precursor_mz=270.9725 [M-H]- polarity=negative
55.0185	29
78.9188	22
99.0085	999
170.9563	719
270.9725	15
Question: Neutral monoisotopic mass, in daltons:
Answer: 271.9797
Question: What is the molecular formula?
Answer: C9H9BrN2O3
Question: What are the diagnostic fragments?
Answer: 78.9188 = bromide
Question: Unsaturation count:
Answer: 6
Question: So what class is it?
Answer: Organic nitrogen compounds > Organonitrogen compounds > N-arylamides
Question: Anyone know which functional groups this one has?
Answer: carboxylic acid, amide, pyridine, aryl bromide
Question: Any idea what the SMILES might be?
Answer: O=C(O)CCC(=O)Nc1ccc(Br)cn1
Question: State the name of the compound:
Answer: Bikinin
Question: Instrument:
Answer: Orbitrap ID-X
Question: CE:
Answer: NCE 20
